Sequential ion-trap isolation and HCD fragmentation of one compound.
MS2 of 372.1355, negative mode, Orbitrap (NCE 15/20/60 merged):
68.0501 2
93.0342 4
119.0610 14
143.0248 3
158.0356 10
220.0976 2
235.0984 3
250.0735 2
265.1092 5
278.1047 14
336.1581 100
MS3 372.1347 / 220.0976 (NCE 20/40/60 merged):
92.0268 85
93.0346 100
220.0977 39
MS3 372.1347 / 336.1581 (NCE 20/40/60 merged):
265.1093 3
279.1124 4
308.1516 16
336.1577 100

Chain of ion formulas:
C17H19ClN7O-, minus ClH gives C17H18N7O-
Which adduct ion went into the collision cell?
[M+Cl]-
What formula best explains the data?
C17H19N7O
Structure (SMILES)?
CCn1nnnc1-c1cccc(NC(=O)c2cnc3n2CCCC3)c1
